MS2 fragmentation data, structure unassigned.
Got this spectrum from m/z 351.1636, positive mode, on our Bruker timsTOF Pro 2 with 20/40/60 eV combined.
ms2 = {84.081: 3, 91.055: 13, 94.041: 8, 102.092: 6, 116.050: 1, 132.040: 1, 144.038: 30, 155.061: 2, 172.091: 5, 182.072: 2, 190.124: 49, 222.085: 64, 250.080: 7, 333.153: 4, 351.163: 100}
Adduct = [M+H]+
Formula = C17H20F2N4O2
Smiles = O=C(Nc1cnn(C(F)F)c1)C(c1ccccc1)N1CCC(O)CC1
